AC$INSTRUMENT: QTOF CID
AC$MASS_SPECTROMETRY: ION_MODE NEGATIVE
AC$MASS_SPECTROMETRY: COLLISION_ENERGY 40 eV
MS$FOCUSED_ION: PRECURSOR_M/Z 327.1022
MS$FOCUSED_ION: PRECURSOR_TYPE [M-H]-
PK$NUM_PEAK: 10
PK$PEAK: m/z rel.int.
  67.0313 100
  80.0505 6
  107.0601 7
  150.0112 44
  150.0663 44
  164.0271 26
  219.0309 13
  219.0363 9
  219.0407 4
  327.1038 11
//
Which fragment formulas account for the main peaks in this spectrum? 219.0363 C11H8ClN2O-; 164.0271 C9H7ClN-; 150.0663 C7H8N3O-; 150.0112 C8H5ClN-; 67.0313 C3H3N2-. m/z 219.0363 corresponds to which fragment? C11H8ClN2O-. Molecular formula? C17H17ClN4O. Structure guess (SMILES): O=C(NCCc1c[nH]c2ccc(Cl)cc12)c1ccnn1C1CC1.
